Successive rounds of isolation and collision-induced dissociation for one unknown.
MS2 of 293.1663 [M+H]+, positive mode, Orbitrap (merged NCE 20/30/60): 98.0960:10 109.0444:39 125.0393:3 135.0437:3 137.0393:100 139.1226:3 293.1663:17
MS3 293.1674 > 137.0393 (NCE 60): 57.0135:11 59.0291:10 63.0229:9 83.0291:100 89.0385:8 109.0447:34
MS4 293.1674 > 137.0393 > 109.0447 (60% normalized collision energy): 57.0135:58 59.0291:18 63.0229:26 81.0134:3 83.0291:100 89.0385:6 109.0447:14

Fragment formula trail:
C16H22FN2O2+ -(C8H16N2O)-> C8H6FO+ -(CO)-> C7H6F+
From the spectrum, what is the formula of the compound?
C16H21FN2O2
Identify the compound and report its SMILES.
CC(=O)NCC1CCN(C(=O)c2ccc(F)cc2C)CC1
